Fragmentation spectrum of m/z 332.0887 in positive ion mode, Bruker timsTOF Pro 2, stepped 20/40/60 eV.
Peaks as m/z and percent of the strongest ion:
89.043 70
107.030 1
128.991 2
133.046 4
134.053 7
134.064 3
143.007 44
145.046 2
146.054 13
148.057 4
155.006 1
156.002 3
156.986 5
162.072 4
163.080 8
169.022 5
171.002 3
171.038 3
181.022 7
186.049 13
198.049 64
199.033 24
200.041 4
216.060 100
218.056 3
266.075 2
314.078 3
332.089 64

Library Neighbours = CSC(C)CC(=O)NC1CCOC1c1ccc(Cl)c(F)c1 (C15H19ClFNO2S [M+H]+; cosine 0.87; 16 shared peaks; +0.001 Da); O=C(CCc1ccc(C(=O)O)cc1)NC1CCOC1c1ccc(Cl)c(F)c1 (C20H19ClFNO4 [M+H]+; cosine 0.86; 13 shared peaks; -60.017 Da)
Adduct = [M+H]+
Neutral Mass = 331.0809
Candidate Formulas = C15H19ClFNO2S (+1.6 ppm), C10H11F2N7O4 (-8.0 ppm), C14H16F2NO4P (+8.8 ppm); 72 CHNOPSFCl formulas within 10 ppm
Formula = C15H19ClFNO2S
Groups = amide; thioether; benzene ring; aryl fluoride; aryl chloride
Smiles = S(C)C(CC)C(=O)NC1CCOC1c1ccc(Cl)c(F)c1
